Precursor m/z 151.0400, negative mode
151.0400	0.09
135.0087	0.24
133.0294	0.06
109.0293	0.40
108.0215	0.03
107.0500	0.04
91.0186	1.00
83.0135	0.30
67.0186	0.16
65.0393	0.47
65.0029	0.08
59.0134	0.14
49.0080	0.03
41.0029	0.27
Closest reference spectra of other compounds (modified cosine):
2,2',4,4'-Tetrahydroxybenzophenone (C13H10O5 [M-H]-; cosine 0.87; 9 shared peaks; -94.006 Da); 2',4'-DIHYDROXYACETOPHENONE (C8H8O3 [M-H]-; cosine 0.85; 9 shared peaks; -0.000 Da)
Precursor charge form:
[M-H]-
Anyone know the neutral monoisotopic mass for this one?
152.0473
What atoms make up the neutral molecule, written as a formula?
C8H8O3
Instrument:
Orbitrap ID-X
Which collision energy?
NCE 45%
